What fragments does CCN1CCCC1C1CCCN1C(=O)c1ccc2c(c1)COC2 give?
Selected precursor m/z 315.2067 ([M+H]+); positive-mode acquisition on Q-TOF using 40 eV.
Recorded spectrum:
- MAJOR [> 30 %]: 147.044 [C9H7O2+]
- MODERATE [5–30 %]: 119.050 [C8H7O+] 315.207 [C19H27N2O2+] 91.054 [C7H7+] 98.097 [C6H12N+] 79.054 [C6H7+] 258.150 [C16H20NO2+]
- MINOR [≤ 5 %]: 152.144 [C10H18N+] 124.112 [C8H14N+] 95.086 [C7H11+] 107.086 [C8H11+]
